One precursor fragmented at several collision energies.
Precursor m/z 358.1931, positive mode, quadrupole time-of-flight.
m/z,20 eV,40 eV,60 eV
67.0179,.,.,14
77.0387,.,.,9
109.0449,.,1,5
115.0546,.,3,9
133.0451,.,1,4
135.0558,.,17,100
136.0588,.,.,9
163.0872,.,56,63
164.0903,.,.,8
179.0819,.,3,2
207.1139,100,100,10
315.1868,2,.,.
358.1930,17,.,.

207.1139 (C11H15N2O2+) is most intense at low collision energy but is overtaken by 135.0558 (C7H7N2O+) at high collision energy.
1. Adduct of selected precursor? [M+H]+
2. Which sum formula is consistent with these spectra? C20H24FN3O2
3. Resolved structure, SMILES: CCn1nc(C(=O)NC2(c3ccccc3F)CC2)c2c1C(C)OC(C)C2
